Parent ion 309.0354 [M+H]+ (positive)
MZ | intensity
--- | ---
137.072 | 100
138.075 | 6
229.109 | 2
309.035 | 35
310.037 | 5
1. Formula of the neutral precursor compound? C12H13BrN4O
2. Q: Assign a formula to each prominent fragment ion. 137.072 C7H9N2O+
3. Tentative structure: Brc1ccnc(NCc2cc3n(n2)CCCO3)c1
4. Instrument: Bruker timsTOF Pro 2
5. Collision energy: 20 eV
6. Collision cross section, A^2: 159.1
